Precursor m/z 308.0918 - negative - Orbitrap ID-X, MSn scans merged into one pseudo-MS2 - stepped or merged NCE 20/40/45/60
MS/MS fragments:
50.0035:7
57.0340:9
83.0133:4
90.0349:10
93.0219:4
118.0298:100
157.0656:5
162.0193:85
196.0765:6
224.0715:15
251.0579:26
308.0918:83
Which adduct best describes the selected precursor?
[M-H]-
Which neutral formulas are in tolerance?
C6H15F4N7OS (-1.3 ppm), C10H20Cl2F3N3 (+1.4 ppm), C16H17F2NOS (-2.6 ppm), C18H15NO4 (-3.3 ppm); 26 CHNOPSFCl formulas within 5 ppm
Chemical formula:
C18H15NO4
Fragmentation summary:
251.0579 C15H9NO3-, 224.0715 C14H10NO2-, 162.0193 C8H4NO3-, 118.0298 C7H4NO-, 57.0340 C3H5O-
Please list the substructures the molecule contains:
ketone, benzene ring, pyridine
Structural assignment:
c1(O)c(C(CC(C)=O)c2ccccc2)c(=O)oc2cccnc12
